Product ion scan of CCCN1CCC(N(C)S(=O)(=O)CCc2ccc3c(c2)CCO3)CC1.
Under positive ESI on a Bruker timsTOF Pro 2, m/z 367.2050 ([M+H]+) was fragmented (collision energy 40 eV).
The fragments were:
72.081 2 C4H10N+
84.081 10 C5H10N+
91.054 2 C7H7+
98.096 6 C6H12N+
119.086 3 C9H11+
126.128 100 C8H16N+
147.081 28 C10H11O+
